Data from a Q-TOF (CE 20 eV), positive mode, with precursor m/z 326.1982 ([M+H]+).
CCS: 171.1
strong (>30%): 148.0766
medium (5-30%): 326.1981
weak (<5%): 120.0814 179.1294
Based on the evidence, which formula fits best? C18H23N5O. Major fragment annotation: 148.0766 C9H10NO+. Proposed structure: O=C(CCCc1ccccn1)N1CCC(Nc2cccnn2)CC1.
